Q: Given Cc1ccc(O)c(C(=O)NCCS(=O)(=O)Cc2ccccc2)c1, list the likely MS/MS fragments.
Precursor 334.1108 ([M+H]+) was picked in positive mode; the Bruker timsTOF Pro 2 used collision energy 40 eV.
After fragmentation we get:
mz = 77.0387, int = 41, id = C6H5+; mz = 79.0545, int = 22, id = C6H7+; mz = 91.0545, int = 154, id = C7H7+; mz = 107.0494, int = 112, id = C7H7O+; mz = 135.0445, int = 999, id = C8H7O2+; mz = 200.0748, int = 23, id = C9H14NO2S+
CCS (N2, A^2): 178.3
